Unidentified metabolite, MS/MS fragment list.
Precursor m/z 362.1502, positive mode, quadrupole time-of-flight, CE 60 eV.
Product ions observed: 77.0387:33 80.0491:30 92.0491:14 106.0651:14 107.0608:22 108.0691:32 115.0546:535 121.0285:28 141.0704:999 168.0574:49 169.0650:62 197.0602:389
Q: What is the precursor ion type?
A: [M+H]+
Q: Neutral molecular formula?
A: C21H19N3O3
Q: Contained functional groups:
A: amide, benzene ring, pyridine
Q: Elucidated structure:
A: O=C(CNC(=O)c1ccc(Oc2ccccc2)cc1)NCc1ccncc1
